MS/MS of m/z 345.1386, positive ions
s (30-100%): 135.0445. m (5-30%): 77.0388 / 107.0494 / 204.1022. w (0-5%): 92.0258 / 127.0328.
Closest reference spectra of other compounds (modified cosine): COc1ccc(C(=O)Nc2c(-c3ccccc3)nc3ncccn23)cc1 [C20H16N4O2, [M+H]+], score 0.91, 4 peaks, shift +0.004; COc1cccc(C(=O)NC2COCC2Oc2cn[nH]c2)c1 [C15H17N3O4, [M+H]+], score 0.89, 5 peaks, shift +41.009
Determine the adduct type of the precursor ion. [M+H]+
Which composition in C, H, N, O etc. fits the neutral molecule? C17H20N4O2S
For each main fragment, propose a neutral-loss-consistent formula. 204.1022 C12H14NO2+, 135.0445 C8H7O2+, 107.0494 C7H7O+, 77.0388 C6H5+
Which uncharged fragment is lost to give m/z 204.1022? C5H7N3S
Elucidated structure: COc1ccc(C(=O)N2CCN(c3nc(C4CC4)ns3)CC2)cc1
Instrument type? Bruker timsTOF Pro 2
Energy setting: 40 eV
Collision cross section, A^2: 188.3
